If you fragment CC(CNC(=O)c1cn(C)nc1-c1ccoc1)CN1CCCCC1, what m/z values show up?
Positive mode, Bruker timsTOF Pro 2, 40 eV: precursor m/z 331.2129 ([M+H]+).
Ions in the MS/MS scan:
	175.051 100% [C9H7N2O2+]
	246.124 20% [C13H16N3O2+]
	147.056 8% [C8H7N2O+]
	204.078 4% [C10H10N3O2+]
Collision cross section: 180.0
